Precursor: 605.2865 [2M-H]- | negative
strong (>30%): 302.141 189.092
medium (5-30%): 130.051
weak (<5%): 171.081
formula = C17H21NO4
smiles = O=C(O)C1COCCN1C(=O)CC1CCc2ccccc2C1
instrument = Bruker timsTOF Pro 2
collision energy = 20/40/60 eV combined
ccs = 240.3
